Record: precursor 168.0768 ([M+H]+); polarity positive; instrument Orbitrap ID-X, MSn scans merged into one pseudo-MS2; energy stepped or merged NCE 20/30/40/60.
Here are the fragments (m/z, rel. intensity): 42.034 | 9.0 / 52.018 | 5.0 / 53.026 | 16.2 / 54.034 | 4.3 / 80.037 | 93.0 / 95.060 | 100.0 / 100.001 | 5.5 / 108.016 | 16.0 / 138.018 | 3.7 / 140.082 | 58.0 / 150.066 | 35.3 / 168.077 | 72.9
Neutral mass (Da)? 167.0695. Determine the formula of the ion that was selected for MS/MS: C7H10N3O2+. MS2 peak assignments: 150.066 C7H8N3O+, 140.082 C6H10N3O+, 80.037 C4H4N2+, 42.034 C2H4N+. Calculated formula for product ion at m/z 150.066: C7H8N3O+. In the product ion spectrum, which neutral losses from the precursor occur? H2O (water) to 150.066; CO (carbon monoxide) to 140.082. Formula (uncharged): C7H9N3O2. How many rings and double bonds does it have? 5. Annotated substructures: carboxylic acid. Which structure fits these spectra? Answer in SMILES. CN(C)c1cnc(C(=O)O)cn1. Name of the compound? 5-(dimethylamino)pyrazine-2-carboxylic acid.
